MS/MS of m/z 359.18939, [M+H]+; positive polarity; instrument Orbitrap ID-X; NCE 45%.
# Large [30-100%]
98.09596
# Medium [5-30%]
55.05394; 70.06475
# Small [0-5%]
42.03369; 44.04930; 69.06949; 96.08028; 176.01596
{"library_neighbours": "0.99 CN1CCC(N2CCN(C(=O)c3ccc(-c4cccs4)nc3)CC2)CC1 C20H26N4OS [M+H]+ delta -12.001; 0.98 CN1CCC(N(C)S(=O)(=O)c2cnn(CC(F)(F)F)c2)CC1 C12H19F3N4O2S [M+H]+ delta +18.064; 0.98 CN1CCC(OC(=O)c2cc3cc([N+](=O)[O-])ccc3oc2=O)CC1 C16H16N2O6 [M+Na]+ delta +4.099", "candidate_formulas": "C17H28FN2O3P (-0.1 ppm), C19H26N4OS (-1.7 ppm), C12H23FN10S (+2.6 ppm), C11H25ClF2N8O (+3.7 ppm); 29 CHNOPSFCl formulas within 5 ppm", "formula": "C19H26N4OS", "precursor_ion": "C19H27N4OS+", "fragments": "98.09596 C6H12N+; 96.08028 C6H10N+; 70.06475 C4H8N+; 55.05394 C4H7+", "diagnostic_ions": "70.06475 = pyrrolinium (proline/pyrrolidine immonium)", "smiles": "Cc1nc2ccc(C(=O)NC3CCN(C4CCN(C)CC4)C3)cc2s1"}
